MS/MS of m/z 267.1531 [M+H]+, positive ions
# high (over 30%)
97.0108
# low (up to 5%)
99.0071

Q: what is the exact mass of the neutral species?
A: 266.1453
Q: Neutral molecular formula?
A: C14H22N2OS
Q: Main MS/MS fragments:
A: 97.0108 C5H5S+
Q: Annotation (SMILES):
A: CCCC(=O)NC1CCCN(Cc2cccs2)C1
Q: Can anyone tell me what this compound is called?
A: N-{1-[(thiophen-2-yl)methyl]piperidin-3-yl}butanamide
Q: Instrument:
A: Bruker timsTOF Pro 2
Q: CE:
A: 40 eV
Q: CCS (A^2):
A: 161.1
